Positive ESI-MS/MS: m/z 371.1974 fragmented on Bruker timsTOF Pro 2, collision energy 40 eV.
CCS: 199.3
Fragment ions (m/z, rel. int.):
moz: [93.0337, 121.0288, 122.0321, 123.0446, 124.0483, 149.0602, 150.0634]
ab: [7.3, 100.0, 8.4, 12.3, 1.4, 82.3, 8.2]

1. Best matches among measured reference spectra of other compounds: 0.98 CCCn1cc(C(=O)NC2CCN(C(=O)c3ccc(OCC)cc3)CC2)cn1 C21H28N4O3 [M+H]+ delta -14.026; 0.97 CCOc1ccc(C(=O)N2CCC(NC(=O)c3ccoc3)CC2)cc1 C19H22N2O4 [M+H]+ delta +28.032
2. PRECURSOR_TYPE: [M+H]+
3. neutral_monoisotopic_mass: 370.1893
4. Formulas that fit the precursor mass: C21H26N2O4 (+2.3 ppm), C12H31N6O3PS (-4.0 ppm), C17H30F3O3P (+4.5 ppm), C20H29F2O2P (+7.6 ppm), C17H28FN4O2P (-8.8 ppm); 59 CHNOPSFCl formulas within 10 ppm
5. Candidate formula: C21H26N2O4
6. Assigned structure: N(C(=O)c1cc(C)oc1C)C1CCN(C(=O)c2ccc(OCC)cc2)CC1
